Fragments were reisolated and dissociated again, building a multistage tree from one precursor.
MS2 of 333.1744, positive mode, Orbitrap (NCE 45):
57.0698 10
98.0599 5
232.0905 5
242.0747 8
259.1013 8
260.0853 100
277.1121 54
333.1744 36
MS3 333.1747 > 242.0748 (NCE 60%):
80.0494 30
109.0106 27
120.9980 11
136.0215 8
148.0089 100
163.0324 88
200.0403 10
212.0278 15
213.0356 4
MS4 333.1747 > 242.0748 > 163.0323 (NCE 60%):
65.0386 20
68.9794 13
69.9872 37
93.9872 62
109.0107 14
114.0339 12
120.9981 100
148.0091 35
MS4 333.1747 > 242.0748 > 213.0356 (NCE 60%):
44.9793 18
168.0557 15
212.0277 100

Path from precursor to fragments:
C17H25N4OS+ -(C4H13NO)-> C13H12N3S+ -(C5H5N)-> C8H7N2S+
C17H25N4OS+ -(C4H13NO)-> C13H12N3S+ -(C2H5)-> C11H7N3S+
Adduct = [M+H]+
Formula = C17H24N4OS
Smiles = CC(C)(C)NC(=O)C1CCN(c2ncnc3sc(CC)cc23)C1
